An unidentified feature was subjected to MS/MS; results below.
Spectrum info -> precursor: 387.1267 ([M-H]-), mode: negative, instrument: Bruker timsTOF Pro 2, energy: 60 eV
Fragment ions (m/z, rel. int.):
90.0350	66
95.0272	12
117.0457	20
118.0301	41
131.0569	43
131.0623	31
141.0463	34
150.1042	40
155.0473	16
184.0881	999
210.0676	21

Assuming [M-H]-, subtracting the adduct gives 387.1267 + 1.0073 = 388.1340 Da for the neutral.
Considering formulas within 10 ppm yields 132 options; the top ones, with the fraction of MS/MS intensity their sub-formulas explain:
C22H17FN4O2 +1.1 ppm, 100%
C19H18F2N4O3 -1.9 ppm, 100%
C12H15F3N10O2 +2.1 ppm, 100%
Explained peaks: C22H17FN4O2 ties C19H18F2N4O3. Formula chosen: C22H17FN4O2 (+1.1 ppm, RDBE 16).
Fragments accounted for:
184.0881 C11H10N3-, loss of C11H6FNO2
118.0301 C7H4NO-, loss of C15H12FN3O
90.0350 C6H4N-, loss of C16H12FN3O2
Which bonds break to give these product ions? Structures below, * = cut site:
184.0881 *Nc1ccccc1Nc1ccncc1
118.0301 *C(=O)Nc1ccccc1*
Identity: 2-[2-(4-fluorophenyl)-1,3-oxazol-4-yl]-N-{2-[(pyridin-4-yl)amino]phenyl}acetamide, C22H17FN4O2, structure O=C(Cc1coc(-c2ccc(F)cc2)n1)Nc1ccccc1Nc1ccncc1.
